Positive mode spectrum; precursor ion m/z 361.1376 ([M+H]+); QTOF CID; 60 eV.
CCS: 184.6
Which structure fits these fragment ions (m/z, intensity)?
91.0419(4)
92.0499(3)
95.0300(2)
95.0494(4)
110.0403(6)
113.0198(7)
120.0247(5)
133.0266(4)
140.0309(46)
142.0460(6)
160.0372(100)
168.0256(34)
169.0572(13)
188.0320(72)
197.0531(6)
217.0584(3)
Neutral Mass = 360.1297
Precursor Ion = C16H20F3N2O4+
Fragments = 188.0320 C8H5F3NO+; 169.0572 C8H7F2N2+; 168.0256 C8H4F2NO+; 160.0372 C7H5F3N+; 142.0460 C7H6F2N+; 140.0309 C7H4F2N+; 120.0247 C7H3FN+; 95.0494 C6H7O+
Formula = C16H19F3N2O4
Rdbe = 7
Groups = carboxylic acid; amide; pyridine; trifluoromethyl
Smiles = Cc1nc(C(F)(F)F)ccc1C(=O)NCC(C(=O)O)C1CCOCC1
